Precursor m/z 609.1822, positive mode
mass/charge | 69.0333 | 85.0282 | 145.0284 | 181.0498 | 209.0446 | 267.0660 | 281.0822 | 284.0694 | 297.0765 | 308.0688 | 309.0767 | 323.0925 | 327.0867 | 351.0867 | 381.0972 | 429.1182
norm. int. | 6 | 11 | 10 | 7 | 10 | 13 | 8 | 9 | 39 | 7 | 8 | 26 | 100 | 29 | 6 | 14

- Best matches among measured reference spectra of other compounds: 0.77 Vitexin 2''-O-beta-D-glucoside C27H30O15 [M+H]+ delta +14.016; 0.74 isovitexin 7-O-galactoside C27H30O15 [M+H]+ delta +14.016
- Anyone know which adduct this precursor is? [M+H]+
- Neutral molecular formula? C28H32O15
- For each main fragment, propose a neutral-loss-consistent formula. 351.0867 C20H15O6+, 327.0867 C18H15O6+, 297.0765 C17H13O5+
- Molecule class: Flavonoids / Flavonoid glycosides
- Groups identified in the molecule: phenol; alcohol; methoxy; glycoside; benzene ring
- Name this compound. Spinosin
- Canonical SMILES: O(C1OC(CO)C(O)C(O)C1O)C1C(c2c(OC)cc3oc(-c4ccc(O)cc4)cc(=O)c3c2O)OC(CO)C(O)C1O
- Which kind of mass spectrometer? Orbitrap ID-X
- Collision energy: stepped or merged NCE 20/30/60
